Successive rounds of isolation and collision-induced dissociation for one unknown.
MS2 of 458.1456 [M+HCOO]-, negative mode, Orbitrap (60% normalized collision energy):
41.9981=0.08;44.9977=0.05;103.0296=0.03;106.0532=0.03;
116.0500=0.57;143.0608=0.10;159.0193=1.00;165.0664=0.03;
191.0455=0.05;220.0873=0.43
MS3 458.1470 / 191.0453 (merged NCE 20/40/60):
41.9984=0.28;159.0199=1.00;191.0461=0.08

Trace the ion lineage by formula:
C24H20N5O5-, minus C15H13N3O2 gives C9H7N2O3-
FORMULA: C23H19N5O3
SMILES: COC(=O)Nc1ccc(NC(=O)c2cn(-c3ccccc3)nc2-c2cccnc2)cc1
